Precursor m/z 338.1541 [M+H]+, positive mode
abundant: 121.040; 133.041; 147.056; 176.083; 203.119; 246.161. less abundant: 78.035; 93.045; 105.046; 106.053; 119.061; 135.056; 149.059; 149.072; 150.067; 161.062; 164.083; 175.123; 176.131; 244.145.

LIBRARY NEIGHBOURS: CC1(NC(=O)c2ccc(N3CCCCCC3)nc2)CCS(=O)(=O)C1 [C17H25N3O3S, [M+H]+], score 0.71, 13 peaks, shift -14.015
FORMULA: C16H23N3O3S
SMILES: O=C(NC1CCS(=O)(=O)C1)c1ccc(N2CCCCCC2)nc1
INSTRUMENT: Bruker timsTOF Pro 2
COLLISION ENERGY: 60 eV
CCS: 187.8
